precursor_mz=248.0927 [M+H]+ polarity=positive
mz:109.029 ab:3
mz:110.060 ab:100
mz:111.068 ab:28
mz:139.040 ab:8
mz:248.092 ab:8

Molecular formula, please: C13H13NO4
Sum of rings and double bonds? 8
Proposed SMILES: c1(C)nc(COc2ccc3c(c2)OCO3)oc1C
Which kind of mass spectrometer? Bruker timsTOF Pro 2
Which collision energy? 20 eV
